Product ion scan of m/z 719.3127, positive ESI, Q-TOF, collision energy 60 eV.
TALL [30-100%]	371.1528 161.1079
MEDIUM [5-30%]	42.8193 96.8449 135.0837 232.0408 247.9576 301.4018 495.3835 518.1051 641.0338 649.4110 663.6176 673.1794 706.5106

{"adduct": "[2M+Na]+", "neutral_mass": "348.1620", "formula": "C17H24N4O2S", "rdbe": "8", "smiles": "c1ccc(C(C)N(C2CC2)S(=O)(=O)c2c(C)nn(CC)c2C)nc1"}
